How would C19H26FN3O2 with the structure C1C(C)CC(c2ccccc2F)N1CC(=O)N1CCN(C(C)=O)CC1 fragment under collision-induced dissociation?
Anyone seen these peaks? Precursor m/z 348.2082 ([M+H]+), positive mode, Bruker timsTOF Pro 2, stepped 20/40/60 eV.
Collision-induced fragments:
HIGH | 109.0452 135.0611 163.0925 192.1192 348.2089
MID | 115.0548 123.0610 148.0686
